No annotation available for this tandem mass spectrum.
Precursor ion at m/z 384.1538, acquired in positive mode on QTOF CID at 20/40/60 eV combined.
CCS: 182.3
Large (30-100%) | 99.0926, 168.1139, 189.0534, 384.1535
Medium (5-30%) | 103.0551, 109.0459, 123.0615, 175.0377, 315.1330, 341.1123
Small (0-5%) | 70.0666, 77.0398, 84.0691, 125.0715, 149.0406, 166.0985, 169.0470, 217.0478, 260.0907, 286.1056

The [M+H]+ assignment implies a neutral mass of 384.1538 - 1.0073 = 383.1465 Da.
Elemental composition C18H20F3N3O3 (+2.2 ppm, RDBE 9), picked from 100 formulas within 10 ppm.
Proposed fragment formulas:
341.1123 C16H16F3N2O3+, loss of C2H5N
315.1330 C15H18F3N2O2+, loss of C3H3NO
286.1056 C14H15F3NO2+, loss of C4H6N2O
260.0907 C12H13F3NO2+, loss of C6H8N2O
175.0377 C8H6F3O+, loss of C10H15N3O2
99.0926 C5H11N2+, loss of C13H10F3NO3
Substructure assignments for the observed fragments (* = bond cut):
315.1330 *CN1CCN(C(=O)CCc2ccccc2OC(F)(F)F)CC1
286.1056 *CCN(CC*)C(=O)CCc1ccccc1OC(F)(F)F
175.0377 *Cc1ccccc1OC(F)(F)F
99.0926 *CN1CCN(*)CC1
Verdict: 1-{4-[(1,2-oxazol-3-yl)methyl]piperazin-1-yl}-3-[2-(trifluoromethoxy)phenyl]propan-1-one, formula C18H20F3N3O3, SMILES O=C(CCc1ccccc1OC(F)(F)F)N1CCN(Cc2ccon2)CC1.
